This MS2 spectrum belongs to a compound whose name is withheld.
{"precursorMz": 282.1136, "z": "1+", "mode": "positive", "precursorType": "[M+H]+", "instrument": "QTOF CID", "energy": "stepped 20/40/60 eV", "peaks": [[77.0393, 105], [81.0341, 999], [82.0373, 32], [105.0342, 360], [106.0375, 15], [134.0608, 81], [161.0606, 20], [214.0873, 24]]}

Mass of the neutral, [M+H]+ basis: 282.1136 - 1.0073 = 281.1063 Da
There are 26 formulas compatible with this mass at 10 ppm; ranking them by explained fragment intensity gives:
C17H15NO3 +4.0 ppm, 97%
C11H16N5O2P +7.7 ppm, 97%
C10H12FN7O2 +9.5 ppm, 97%
Result: C17H15NO3 (+4.0 ppm, RDBE 11). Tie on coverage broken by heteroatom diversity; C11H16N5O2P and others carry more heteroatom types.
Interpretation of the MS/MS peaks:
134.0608 C8H8NO+, loss of C9H8O2
105.0342 C7H5O+, loss of C10H11NO2; benzoyl
81.0341 C5H5O+, loss of C12H11NO2
77.0393 C6H5+, loss of C11H11NO3; phenyl
Fragment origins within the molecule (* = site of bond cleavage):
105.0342 *C(=O)c1ccccc1
77.0393 *c1ccccc1
The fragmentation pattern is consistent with c1ccc(C(=O)N(Cc2ccco2)Cc2ccco2)cc1, formula C17H15NO3.
